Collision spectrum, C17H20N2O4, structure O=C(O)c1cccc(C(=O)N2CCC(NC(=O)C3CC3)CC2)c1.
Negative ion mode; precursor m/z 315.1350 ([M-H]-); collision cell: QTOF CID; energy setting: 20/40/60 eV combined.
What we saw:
large (30-100%): 315.1367	271.1458	138.0927
medium (5-30%): 186.0933	83.0504
small (0-5%): 110.0627
